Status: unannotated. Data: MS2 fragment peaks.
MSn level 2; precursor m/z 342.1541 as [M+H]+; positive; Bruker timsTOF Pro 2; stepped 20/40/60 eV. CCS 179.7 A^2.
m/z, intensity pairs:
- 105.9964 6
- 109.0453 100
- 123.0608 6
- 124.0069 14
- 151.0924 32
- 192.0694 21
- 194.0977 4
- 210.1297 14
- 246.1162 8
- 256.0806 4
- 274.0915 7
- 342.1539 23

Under [M+H]+, neutral M equals 342.1541 - 1.0073 = 341.1468 Da.
Accurate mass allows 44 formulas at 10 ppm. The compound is C17H24FNO3S (+2.1 ppm, 6 rings plus double bonds).
Product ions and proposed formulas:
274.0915 C12H17FNO3S+, loss of C5H8
246.1162 C11H20NO3S+, loss of C6H5F
210.1297 C12H17FNO+, loss of C5H8O2S
192.0694 C7H14NO3S+, loss of C10H11F
151.0924 C10H12F+, loss of C7H13NO3S
124.0069 C2H6NO3S+, loss of C15H19F
123.0608 C8H8F+, loss of C9H17NO3S
109.0453 C7H6F+, loss of C10H19NO3S; fluorobenzyl
105.9964 C2H4NO2S+, loss of C15H21FO
Substructures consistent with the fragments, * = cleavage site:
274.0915 *S(=O)(=O)CC(=O)NCC(C)(C)c1ccc(F)cc1
246.1162 *C(C)(C)CNC(=O)CS(=O)(=O)C1CCCC1
210.1297 *CC(=O)NCC(C)(C)c1ccc(F)cc1
192.0694 *NC(=O)CS(=O)(=O)C1CCCC1
Here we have 2-(cyclopentanesulfonyl)-N-[2-(4-fluorophenyl)-2-methylpropyl]acetamide, C17H24FNO3S, whose SMILES is CC(C)(CNC(=O)CS(=O)(=O)C1CCCC1)c1ccc(F)cc1.
